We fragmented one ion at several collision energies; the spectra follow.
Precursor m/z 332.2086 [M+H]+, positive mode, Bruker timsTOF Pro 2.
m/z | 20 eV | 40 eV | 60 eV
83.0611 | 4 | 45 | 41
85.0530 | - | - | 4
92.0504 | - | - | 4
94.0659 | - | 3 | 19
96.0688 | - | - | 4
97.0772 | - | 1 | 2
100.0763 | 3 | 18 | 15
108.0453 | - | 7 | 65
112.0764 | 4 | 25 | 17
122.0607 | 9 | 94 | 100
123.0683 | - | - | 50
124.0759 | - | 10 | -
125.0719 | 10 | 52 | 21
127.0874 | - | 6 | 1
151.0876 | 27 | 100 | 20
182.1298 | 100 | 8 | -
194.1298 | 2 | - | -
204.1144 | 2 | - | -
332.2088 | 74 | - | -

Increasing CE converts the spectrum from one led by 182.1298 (C9H16N3O+) to one led by 122.0607 (C7H8NO+).
Top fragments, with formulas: 182.1298 C9H16N3O+, 151.0876 C8H11N2O+, 125.0719 C6H9N2O+, 122.0607 C7H8NO+, 112.0764 C6H10NO+, 108.0453 C6H6NO+, 100.0763 C5H10NO+, 94.0659 C6H8N+. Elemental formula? C17H25N5O2. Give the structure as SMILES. COc1ccc(CNCC2OCCN(C)C2c2cncn2C)cn1.
